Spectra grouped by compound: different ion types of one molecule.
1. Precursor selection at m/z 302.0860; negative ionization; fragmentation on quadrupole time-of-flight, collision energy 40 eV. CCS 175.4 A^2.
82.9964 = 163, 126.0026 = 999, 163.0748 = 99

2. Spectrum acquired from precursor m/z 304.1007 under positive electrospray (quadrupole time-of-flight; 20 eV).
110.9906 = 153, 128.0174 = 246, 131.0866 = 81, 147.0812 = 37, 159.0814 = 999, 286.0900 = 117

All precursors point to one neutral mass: 303.0933 from 302.0860 as [M-H]-, 303.0934 from 304.1007 as [M+H]+.
Question: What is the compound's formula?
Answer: C16H17NO3S
Question: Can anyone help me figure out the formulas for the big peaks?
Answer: from the [M+H]+ precursor, 286.0900 C16H16NO2S+; 159.0814 C11H11O+; 131.0866 C10H11+; 128.0174 C5H6NOS+; 110.9906 C5H3OS+
Question: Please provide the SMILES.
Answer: Cc1ccccc1CC(CNC(=O)c1ccsc1)C(=O)O
